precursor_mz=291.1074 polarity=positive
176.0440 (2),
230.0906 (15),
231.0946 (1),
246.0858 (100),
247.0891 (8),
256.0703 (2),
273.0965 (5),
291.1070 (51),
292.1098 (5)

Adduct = [M+H]+
Neutral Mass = 290.0991
Candidate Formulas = C8H14F4N4O3 (-0.3 ppm), C10H20F2O5S (+0.6 ppm), C11H13F3N4O2 (+3.7 ppm); 36 CHNOPSFCl formulas within 10 ppm
Formula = C11H13F3N4O2
Neutral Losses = H2O (water) to 273.0965; CH3NO (formamide (or NH3 + CO)) to 246.0858
Smiles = NC(=O)C1(O)CCCN(c2nccc(C(F)(F)F)n2)C1
Instrument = Bruker timsTOF Pro 2
Collision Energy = 20 eV
Ccs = 157.2
